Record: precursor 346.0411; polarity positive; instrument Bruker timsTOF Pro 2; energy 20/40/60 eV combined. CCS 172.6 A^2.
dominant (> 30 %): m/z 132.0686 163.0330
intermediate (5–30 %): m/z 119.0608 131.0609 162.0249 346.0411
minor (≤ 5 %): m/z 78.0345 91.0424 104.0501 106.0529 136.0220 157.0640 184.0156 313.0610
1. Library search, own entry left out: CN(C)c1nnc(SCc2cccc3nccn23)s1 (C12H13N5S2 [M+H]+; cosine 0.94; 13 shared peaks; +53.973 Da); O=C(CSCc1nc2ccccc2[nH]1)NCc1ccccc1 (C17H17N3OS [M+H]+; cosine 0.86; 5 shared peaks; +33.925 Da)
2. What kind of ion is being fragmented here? [M+H]+
3. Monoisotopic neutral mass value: 345.0330
4. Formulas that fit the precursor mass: C9H11F4N5OS2 (-0.8 ppm), C12H10F3N5S2 (+2.5 ppm), C11H7ClF3N7O (-4.2 ppm); 116 CHNOPSFCl formulas within 10 ppm
5. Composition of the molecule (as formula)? C12H10F3N5S2
6. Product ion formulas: 163.0330 C8H7N2S+; 131.0609 C8H7N2+; 119.0608 C7H7N2+
7. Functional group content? thioether; pyridine; imidazole; trifluoromethyl
8. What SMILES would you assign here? c1(NCC(F)(F)F)nnc(SCc2cccc3nccn23)s1
